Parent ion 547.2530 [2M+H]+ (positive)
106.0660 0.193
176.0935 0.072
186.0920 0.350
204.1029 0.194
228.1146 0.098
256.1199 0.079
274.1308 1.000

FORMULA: C13H15N5O2
PRECURSOR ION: C26H31N10O4+
FRAGMENTS: 274.1308 C13H16N5O2+, 256.1199 C13H14N5O+, 204.1029 C12H14NO2+, 186.0920 C12H12NO+, 106.0660 C7H8N+
SMILES: O=C(Nc1ccc(Cc2nnn[nH]2)cc1)C1(O)CCC1
NAME: 1-hydroxy-N-{4-[(1H-1,2,3,4-tetrazol-5-yl)methyl]phenyl}cyclobutane-1-carboxamide
INSTRUMENT: Bruker timsTOF Pro 2
COLLISION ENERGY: stepped 20/40/60 eV
CCS: 229.7
